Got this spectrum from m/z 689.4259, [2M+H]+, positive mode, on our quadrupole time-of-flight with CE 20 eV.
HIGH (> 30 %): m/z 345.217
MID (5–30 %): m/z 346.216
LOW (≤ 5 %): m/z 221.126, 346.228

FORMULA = C20H28N2O3
RDBE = 8
